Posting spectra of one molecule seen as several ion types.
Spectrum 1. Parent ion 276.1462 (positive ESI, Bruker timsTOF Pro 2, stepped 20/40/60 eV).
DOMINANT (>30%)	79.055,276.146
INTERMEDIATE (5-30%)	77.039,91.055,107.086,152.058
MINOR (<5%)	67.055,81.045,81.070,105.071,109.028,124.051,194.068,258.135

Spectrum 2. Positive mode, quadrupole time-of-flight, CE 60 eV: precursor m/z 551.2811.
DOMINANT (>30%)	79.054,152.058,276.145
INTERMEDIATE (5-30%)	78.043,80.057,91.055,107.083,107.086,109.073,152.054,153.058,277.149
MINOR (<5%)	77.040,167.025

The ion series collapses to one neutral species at 275.1389 from 276.1462 as [M+H]+, 275.1369 from 551.2811 as [2M+H]+.
Q: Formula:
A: C13H17N5O2
Q: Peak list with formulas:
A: from the [M+H]+ precursor, 152.058 C5H6N5O+, 107.086 C8H11+, 91.055 C7H7+, 79.055 C6H7+, 77.039 C6H5+
Q: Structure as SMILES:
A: Cn1nnc2c(=O)n(CC3CCC4(CCC4)O3)cnc21
